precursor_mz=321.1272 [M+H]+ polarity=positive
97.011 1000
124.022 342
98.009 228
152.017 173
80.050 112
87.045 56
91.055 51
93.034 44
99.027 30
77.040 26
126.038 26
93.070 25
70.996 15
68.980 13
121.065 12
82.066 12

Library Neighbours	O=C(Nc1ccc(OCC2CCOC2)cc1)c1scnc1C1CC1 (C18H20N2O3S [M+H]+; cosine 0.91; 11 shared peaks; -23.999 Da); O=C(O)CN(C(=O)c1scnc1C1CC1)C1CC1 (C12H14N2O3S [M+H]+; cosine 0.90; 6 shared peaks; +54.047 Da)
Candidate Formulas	C16H20N2O3S (+1.4 ppm), C15H22ClFO4 (+2.7 ppm), C13H19ClF2N4O (-5.1 ppm), C17H21O4P (+6.8 ppm); 55 CHNOPSFCl formulas within 10 ppm
Formula	C16H20N2O3S
Fragments	152.017 C7H6NOS+, 124.022 C6H6NS+, 93.034 C6H5O+, 91.055 C7H7+, 87.045 C4H7O2+
Smiles	O=C(OC)C1C2CCC(C2)C1NC(=O)c1scnc1C1CC1
Instrument	Bruker timsTOF Pro 2
Collision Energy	60 eV
Ccs	175.6
